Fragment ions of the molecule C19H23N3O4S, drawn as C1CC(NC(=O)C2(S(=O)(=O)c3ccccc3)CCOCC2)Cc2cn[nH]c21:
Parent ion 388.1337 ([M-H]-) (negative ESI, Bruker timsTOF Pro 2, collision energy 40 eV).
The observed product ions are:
141.001 999 C6H5O2S-
212.119 682 C13H14N3-
118.066 293 C8H8N-
149.027 214 C5H9O3S-
225.059 126 C11H13O3S-
92.051 100 C6H6N-
81.047 52 C4H5N2-
77.040 40 C6H5-
162.068 40 C8H8N3O-
63.962 22 O2S-
